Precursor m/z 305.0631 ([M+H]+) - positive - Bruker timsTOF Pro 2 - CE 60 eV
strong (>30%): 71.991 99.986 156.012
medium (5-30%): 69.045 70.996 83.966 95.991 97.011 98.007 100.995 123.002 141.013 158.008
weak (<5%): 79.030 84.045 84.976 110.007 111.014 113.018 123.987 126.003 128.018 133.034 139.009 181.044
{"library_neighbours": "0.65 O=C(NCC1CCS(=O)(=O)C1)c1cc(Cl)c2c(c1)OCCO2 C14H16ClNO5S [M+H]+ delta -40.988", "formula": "C11H16N2O4S2", "precursor_ion": "C11H17N2O4S2+", "name": "2-(methoxymethyl)-N-(3-methyl-1,1-dioxo-1lambda6-thiolan-3-yl)-1,3-thiazole-4-carboxamide", "smiles": "COCc1nc(C(=O)NC2(C)CCS(=O)(=O)C2)cs1"}
